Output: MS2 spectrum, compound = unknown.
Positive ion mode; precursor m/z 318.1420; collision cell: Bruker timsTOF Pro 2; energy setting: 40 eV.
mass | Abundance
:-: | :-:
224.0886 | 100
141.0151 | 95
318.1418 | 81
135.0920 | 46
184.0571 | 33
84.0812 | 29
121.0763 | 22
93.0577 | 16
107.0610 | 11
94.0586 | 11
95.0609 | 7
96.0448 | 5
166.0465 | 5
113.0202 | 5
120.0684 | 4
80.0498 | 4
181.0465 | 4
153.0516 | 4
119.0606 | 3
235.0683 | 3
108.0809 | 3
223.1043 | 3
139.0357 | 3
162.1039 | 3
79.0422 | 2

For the [M+H]+ case the neutral comes to 318.1420 - 1.0073 = 317.1347 Da.
formula_candidates=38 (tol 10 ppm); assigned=C17H17F2N3O; error=+2.4 ppm; rdbe=10
Here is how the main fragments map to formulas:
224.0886 C12H12F2NO+, loss of C5H6N2
184.0571 C9H8F2NO+, loss of C8H10N2
141.0151 C7H3F2O+, loss of C10H15N3
135.0920 C8H11N2+, loss of C9H7F2NO
84.0812 C5H10N+, loss of C12H8F2N2O
Compound: CC1CN(c2ccncc2)CCN1C(=O)c1cc(F)cc(F)c1; Formula: C17H17F2N3O
